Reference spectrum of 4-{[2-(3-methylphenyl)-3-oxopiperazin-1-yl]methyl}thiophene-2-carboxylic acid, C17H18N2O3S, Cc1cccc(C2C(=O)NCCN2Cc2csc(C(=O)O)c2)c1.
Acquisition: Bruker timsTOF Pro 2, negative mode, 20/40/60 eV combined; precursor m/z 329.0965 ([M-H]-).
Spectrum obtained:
#Product m/z,Relative intensity
97.012,9.0
140.017,2.0
187.088,85.5
285.107,100.0
